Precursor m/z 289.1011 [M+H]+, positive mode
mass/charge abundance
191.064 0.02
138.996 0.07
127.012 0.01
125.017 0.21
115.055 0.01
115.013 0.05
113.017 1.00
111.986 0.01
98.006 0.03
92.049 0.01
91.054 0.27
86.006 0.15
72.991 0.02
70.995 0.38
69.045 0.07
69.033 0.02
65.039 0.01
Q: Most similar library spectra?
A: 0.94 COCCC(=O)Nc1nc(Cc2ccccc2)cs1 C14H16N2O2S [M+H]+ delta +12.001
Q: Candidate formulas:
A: C15H16N2O2S (+2.0 ppm), C12H15ClF2N4 (-5.2 ppm), C17H17ClO2 (+7.3 ppm); 43 CHNOPSFCl formulas within 10 ppm
Q: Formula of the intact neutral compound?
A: C15H16N2O2S
Q: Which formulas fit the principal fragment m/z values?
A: 138.996 C5H3N2OS+; 125.017 C5H5N2S+; 113.017 C4H5N2S+; 98.006 C4H4NS+; 91.054 C7H7+; 86.006 C3H4NS+
Q: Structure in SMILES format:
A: c1ccc(Cc2csc(NC(=O)C3CCOC3)n2)cc1
Q: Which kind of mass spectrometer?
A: Bruker timsTOF Pro 2
Q: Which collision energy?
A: 60 eV
Q: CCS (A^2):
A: 166.5
